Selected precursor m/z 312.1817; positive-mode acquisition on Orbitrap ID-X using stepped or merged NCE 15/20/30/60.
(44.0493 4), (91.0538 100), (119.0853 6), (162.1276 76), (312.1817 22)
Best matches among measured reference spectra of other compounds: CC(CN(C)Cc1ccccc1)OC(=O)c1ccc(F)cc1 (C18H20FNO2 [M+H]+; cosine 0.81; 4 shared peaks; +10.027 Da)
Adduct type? [M+H]+
Formula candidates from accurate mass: C17H21N5O (-0.6 ppm), C14H30FNOS2 (-2.8 ppm), C14H27F2NO2S (+4.4 ppm); 10 CHNOPSFCl formulas within 5 ppm
Candidate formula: C17H21N5O
Annotate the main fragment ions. 162.1276 C11H16N+; 119.0853 C9H11+; 91.0538 C7H7+; 44.0493 C2H6N+
What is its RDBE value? 10
Which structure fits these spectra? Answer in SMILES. CC(CN(C)Cc1nnc2c(=O)n(C)ccn12)c1ccccc1
